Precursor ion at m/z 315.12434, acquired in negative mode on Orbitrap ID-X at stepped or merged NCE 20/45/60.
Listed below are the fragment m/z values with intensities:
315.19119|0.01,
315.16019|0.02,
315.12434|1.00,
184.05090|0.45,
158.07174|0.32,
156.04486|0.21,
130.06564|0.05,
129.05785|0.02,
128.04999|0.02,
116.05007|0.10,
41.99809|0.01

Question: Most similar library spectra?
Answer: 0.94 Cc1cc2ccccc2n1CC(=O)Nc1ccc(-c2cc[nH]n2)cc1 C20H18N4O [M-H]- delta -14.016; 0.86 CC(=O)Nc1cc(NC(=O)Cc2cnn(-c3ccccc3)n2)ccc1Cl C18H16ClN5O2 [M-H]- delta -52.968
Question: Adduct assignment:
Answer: [M-H]-
Question: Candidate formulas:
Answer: C10H22ClFN4O4 (+0.8 ppm), C12H26Cl2N2O3 (-1.4 ppm), C9H22FN4O5P (+1.4 ppm), C15H21FO6 (-1.9 ppm), C19H16N4O (-2.5 ppm); 24 CHNOPSFCl formulas within 5 ppm
Question: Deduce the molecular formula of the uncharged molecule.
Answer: C19H16N4O
Question: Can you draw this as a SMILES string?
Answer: O=C(Cn1ccc2ccccc21)Nc1ccc(-c2ccn[nH]2)cc1
